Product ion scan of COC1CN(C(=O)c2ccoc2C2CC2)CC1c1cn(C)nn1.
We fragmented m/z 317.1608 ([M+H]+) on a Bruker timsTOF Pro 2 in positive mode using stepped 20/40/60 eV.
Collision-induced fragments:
BIG PEAKS (30-100%) at m/z 77.039 [C6H5+]	79.054 [C6H7+]	107.050 [C7H7O+]	135.045 [C8H7O2+].
MID-SIZE PEAKS (5-30%) at m/z 209.104 [C9H13N4O2+]	317.162 [C16H21N4O3+].
SMALL PEAKS (0-5%) at m/z 126.092	137.057	138.092 [C8H12NO+]	270.085 [C14H12N3O3+].
